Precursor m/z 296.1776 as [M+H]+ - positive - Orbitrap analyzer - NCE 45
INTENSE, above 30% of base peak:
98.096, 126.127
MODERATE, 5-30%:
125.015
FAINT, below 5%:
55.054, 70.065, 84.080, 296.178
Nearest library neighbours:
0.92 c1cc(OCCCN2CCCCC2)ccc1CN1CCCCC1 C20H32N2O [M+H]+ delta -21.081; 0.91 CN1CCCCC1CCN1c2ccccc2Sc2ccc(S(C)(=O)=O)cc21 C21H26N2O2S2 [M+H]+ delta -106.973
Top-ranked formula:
C17H26ClNO
Fragment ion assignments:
126.127 C8H16N+, 125.015 C7H6Cl+, 98.096 C6H12N+
Structurally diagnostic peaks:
125.015 = chlorobenzyl, 84.080 = tetrahydropyridinium (piperidine type)
Sum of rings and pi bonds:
5
What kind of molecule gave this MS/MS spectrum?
Benzenoids > Benzene and substituted derivatives > Halobenzenes
Write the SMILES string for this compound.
Clc1ccc(CCCOCCCN2CCCCC2)cc1
Name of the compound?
Pitolisant
